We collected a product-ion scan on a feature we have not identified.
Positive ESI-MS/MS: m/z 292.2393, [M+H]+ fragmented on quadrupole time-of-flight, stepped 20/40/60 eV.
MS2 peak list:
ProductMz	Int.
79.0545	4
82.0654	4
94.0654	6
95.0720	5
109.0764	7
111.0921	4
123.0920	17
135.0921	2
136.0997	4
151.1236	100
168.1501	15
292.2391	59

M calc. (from [M+H]+): 292.2393 - 1.0073 = 291.2320 Da
Of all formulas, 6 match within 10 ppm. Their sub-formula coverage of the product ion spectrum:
C14H30FN3O2 -0.6 ppm, 0%
C15H34NO2P -2.4 ppm, 0%
C17H29N3O +3.3 ppm, 97%
C10H26FN9 +8.6 ppm, 16%
Fragment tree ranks C17H29N3O first (+3.3 ppm, RDBE 5).
Which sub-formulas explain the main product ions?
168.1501 C9H18N3+, loss of C8H12O
151.1236 C9H15N2+, loss of C8H15NO
123.0920 C7H11N2+, loss of C10H19NO
109.0764 C6H9N2+, loss of C11H21NO
94.0654 C6H8N+, loss of C11H22N2O
Structure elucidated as Cc1nn(C)c(C)c1CC(C)NC(=O)CCC1CCCC1; its formula is C17H29N3O.
